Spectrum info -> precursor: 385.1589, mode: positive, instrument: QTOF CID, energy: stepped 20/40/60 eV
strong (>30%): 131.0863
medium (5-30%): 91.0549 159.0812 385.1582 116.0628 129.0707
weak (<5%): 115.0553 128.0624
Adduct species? [M+H]+
Deduce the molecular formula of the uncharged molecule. C21H24N2O3S
Detected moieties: amide; aniline nitrogen; sulfonamide; benzene ring
Structure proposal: Cc1ccccc1C1(C(=O)N2CCN(S(C)(=O)=O)c3ccccc3C2)CC1
Any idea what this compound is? 1-methanesulfonyl-4-[1-(2-methylphenyl)cyclopropanecarbonyl]-2,3,4,5-tetrahydro-1H-1,4-benzodiazepine
